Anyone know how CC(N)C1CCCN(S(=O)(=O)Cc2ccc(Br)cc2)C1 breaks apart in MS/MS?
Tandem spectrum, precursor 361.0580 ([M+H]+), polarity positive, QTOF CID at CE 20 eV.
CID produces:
x: [112.114, 114.039, 157.080, 158.064, 168.965, 175.091, 212.008, 280.071, 297.097, 361.059]
abundance: [3, 7, 25, 8, 77, 5, 11, 41, 31, 100]
ann: ["C7H14N+", "C5H8NS+", "C7H13N2S+", "C7H12NOS+", "C7H6Br+", "C7H15N2OS+", null, null, null, "C14H22BrN2O2S+"]
Ion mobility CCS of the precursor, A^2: 176.6
